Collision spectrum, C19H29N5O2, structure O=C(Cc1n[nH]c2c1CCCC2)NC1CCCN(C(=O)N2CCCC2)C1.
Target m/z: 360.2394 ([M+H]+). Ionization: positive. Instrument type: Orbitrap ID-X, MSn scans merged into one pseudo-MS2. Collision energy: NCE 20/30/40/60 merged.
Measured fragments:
strong (>30%): 84.081 [C5H10N+] 135.092 [C8H11N2+] 162.103 [C9H12N3+] 198.160 [C10H20N3O+] 289.166 [C15H21N4O2+] 360.239 [C19H30N5O2+]
medium (5-30%): 55.054 [C4H7+] 72.081 [C4H10N+] 98.060 [C5H8NO+] 163.087 [C9H11N2O+] 181.134 [C10H17N2O+] 245.176 [C14H21N4+]
